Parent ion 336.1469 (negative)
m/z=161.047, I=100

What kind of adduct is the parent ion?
[M-H]-
Possible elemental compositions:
C18H19N5O2 (+0.9 ppm), C10H23N7O4S (+2.8 ppm), C14H27NO6S (-5.1 ppm), C11H24FN7S2 (+6.9 ppm), C10H20FN7O5 (+9.4 ppm); 38 CHNOPSFCl formulas within 10 ppm
Predicted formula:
C18H19N5O2
Main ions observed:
161.047 C7H5N4O-
Functional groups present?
amide; benzene ring; pyrazole; pyrimidine
Enter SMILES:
C(=O)(Nc1cc(CC)ccc1CC)c1ccnc2c(C(N)=O)cnn12
Instrument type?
Bruker timsTOF Pro 2
CE:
20 eV
Collision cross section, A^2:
187.4
